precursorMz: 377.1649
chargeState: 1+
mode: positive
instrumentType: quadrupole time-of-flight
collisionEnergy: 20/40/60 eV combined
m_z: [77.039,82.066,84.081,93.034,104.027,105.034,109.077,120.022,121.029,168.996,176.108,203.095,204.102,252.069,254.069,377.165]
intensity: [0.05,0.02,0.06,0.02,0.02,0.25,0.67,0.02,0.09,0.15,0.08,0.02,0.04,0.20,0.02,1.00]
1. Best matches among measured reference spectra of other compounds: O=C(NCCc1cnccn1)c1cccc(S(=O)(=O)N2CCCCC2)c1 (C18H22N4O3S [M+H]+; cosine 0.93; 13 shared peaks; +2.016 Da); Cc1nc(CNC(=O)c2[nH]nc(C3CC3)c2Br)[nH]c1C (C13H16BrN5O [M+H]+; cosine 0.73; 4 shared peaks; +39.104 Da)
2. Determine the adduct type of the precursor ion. [M+H]+
3. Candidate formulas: C18H24N4O3S (+1.9 ppm), C14H29FO8S (+2.4 ppm), C14H23F2N6O2P (-3.2 ppm), C16H26F5O2P (-3.8 ppm), C14H26F2O9 (+8.3 ppm); 97 CHNOPSFCl formulas within 10 ppm
4. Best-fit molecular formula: C18H24N4O3S
5. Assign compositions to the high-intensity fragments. 252.069 C12H14NO3S+; 168.996 C7H5O3S+; 109.077 C6H9N2+; 105.034 C7H5O+; 84.081 C5H10N+; 77.039 C6H5+
6. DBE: 9
7. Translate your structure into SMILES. Cn1nccc1CCNC(=O)c1cccc(S(=O)(=O)N2CCCCC2)c1
